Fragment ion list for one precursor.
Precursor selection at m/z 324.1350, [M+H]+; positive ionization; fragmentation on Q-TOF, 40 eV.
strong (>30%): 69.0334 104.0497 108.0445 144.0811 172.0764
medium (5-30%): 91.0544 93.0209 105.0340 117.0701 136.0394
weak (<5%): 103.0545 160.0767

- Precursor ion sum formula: C18H18N3O3+
- Identify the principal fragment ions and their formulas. 172.0764 C11H10NO+; 160.0767 C10H10NO+; 144.0811 C10H10N+; 136.0394 C7H6NO2+; 108.0445 C6H6NO+; 93.0209 C5H3NO+
- Annotate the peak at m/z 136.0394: C7H6NO2+
- Formula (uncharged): C18H17N3O3
- Which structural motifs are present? amide, methoxy, benzene ring, pyridine
- Structure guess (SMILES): O(C)c1cccc(C(=O)NCCc2coc(-c3ccccc3)n2)n1
